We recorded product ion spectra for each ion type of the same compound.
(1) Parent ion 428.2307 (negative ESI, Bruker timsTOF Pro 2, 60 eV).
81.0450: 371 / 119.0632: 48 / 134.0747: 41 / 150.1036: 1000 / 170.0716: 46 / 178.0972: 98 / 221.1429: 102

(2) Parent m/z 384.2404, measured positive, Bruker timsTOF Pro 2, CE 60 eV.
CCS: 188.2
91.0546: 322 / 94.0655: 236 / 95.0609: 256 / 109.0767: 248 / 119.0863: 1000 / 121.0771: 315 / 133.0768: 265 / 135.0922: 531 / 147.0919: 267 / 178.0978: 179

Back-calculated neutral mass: 383.2325 from 428.2307 as [M+HCOO]-, 383.2331 from 384.2404 as [M+H]+.
1. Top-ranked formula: C21H29N5O2
2. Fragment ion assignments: from the [M+HCOO]- precursor, 221.1429 C11H17N4O-; 178.0972 C9H12N3O-; 150.1036 C8H12N3-; 119.0632 C7H7N2-; 81.0450 C4H5N2-
3. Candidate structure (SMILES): CCc1cccc(CNC(=O)N2CC(CNC(C)=O)C(c3cncn3C)C2)c1
